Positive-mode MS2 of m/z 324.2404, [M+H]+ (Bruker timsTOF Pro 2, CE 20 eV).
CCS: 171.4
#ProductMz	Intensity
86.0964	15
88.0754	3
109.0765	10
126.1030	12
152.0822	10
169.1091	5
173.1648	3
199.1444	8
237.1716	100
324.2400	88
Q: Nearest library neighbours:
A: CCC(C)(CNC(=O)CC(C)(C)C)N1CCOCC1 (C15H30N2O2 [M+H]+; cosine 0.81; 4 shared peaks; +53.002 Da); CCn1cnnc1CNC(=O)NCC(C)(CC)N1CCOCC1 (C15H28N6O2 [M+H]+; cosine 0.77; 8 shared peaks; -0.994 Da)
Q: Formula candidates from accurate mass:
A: C16H29N5O2 (+3.1 ppm), C15H33NO6 (+7.2 ppm), C21H29N3 (-9.4 ppm); 9 CHNOPSFCl formulas within 10 ppm
Q: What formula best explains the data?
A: C16H29N5O2
Q: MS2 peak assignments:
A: 237.1716 C12H21N4O+; 126.1030 C6H12N3+; 86.0964 C5H12N+
Q: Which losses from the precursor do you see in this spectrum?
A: C4H9NO (morpholine) to 237.1716
Q: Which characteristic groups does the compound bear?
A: tertiary amine; urea; morpholine; pyrazole
Q: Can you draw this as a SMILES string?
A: CCC(C)(CNC(=O)NCCc1cnn(C)c1)N1CCOCC1
